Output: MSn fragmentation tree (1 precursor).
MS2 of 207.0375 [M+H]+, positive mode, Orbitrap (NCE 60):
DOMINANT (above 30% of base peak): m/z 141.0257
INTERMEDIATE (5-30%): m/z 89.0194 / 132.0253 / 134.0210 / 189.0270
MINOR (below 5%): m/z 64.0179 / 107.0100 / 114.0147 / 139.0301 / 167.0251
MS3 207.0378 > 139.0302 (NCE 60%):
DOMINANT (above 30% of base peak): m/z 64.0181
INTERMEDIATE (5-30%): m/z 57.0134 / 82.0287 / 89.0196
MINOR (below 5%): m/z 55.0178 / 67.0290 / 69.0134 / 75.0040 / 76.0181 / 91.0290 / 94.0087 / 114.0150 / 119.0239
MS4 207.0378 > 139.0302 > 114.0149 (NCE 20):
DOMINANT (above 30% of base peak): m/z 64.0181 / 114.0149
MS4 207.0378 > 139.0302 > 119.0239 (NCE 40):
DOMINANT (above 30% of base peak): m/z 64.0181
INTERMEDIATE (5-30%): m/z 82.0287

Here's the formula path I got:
C7H6F3N2O2+ -(CH2F2O)-> C6H4FN2O+ -(FH)-> C6H3N2O+
1. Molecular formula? C7H5F3N2O2
2. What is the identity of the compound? 2-AMINO-4-(TRIFLUOROMETHYL)NICOTINIC ACID
3. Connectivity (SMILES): Nc1nccc(C(F)(F)F)c1C(=O)O
